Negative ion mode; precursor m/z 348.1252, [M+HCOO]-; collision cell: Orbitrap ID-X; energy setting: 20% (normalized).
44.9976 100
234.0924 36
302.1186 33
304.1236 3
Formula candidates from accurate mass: C17H18FNO3 (-0.2 ppm), C9H20ClF2N5O2 (-1.2 ppm), C11H24Cl2FN3O (-3.5 ppm); 19 CHNOPSFCl formulas within 5 ppm
Top-ranked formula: C17H18FNO3
For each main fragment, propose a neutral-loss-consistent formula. 302.1186 C17H17FNO3-
Which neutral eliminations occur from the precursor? CH2O2 (formic acid from the adduct) to 302.1186
Which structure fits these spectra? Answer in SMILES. O=C(Cc1ccc(F)cc1)NCC(O)(c1ccco1)C1CC1
